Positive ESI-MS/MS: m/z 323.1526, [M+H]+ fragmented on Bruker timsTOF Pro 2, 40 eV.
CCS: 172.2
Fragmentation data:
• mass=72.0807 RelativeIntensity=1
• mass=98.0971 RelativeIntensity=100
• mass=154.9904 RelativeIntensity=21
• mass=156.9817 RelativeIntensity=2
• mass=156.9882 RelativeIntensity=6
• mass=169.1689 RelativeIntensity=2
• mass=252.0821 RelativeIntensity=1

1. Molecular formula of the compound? C17H23ClN2O2
2. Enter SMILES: O=C(c1ccc(Cl)cc1O)N1CCCC(N2CCCC2)CC1
